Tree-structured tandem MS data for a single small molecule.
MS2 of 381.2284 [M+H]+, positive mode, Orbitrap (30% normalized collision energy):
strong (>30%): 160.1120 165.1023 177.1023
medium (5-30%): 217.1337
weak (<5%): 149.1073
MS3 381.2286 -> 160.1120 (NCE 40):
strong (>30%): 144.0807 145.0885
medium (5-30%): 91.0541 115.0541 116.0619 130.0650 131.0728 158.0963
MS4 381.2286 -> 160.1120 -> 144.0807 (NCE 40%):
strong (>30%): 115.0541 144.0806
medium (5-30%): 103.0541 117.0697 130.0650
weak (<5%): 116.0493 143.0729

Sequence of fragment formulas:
C22H29N4O2+ -(C11H15N3O2)-> C11H14N+ -(CH4)-> C10H10N+
Formula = C22H28N4O2
Smiles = CN(C)c1ccc(C2(C(=O)NCc3cccnc3N3CCOCC3)CC2)cc1
